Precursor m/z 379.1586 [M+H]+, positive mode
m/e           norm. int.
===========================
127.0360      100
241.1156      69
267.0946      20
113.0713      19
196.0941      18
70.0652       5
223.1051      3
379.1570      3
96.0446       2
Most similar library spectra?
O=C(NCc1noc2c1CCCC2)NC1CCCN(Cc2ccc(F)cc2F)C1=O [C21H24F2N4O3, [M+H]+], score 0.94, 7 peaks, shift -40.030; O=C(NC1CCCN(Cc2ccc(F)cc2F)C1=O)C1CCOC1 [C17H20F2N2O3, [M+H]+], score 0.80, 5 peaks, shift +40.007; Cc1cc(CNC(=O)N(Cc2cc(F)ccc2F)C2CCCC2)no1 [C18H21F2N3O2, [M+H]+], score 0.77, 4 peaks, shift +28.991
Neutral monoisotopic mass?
378.1503
What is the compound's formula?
C18H20F2N4O3
If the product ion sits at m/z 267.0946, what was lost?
C5H8N2O
Identify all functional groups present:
lactam, urea, benzene ring, aryl fluoride
Structure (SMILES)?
Cc1cc(CNC(=O)NC2CCCN(Cc3ccc(F)cc3F)C2=O)no1
Which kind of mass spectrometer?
Bruker timsTOF Pro 2
CE:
20/40/60 eV combined
Collision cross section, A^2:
185.8
